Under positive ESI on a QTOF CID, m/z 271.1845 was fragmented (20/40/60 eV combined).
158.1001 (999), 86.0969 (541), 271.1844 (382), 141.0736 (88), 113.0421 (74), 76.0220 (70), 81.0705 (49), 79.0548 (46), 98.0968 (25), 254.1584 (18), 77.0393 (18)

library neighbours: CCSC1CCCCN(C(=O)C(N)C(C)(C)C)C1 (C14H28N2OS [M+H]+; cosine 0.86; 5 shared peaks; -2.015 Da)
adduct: [M+H]+
formula: C14H26N2OS
fragments: 158.1001 C8H16NS+, 141.0736 C8H13S+, 113.0421 C6H9S+, 86.0969 C5H12N+, 81.0705 C6H9+, 79.0548 C6H7+, 76.0220 C2H6NS+
smiles: CC(C)CC(N)C(=O)N1CCSC2CCCCC21
